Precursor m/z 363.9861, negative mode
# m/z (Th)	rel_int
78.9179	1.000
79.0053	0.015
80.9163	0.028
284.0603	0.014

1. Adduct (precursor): [M-H]-
2. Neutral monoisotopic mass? 364.9933
3. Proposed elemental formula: C12H16BrNO5S
4. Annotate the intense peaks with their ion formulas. 78.9179 Br-
5. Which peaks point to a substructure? 78.9179 = bromide
6. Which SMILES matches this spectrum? O=S(=O)(NC1CCOC2(CCOC2)C1)c1ccc(Br)o1
7. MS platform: Bruker timsTOF Pro 2
8. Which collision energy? 40 eV
9. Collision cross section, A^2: 183.6
